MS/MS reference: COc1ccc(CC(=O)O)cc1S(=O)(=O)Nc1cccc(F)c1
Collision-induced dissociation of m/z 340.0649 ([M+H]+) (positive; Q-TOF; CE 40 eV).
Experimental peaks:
|| m/z || RelativeIntensity ||
|| 79.0545 || 758 ||
|| 91.0548 || 772 ||
|| 107.0495 || 777 ||
|| 110.0402 || 999 ||
|| 111.0479 || 575 ||
|| 121.0649 || 648 ||
|| 126.0357 || 556 ||
|| 135.0439 || 698 ||
Ion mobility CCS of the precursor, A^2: 168.4
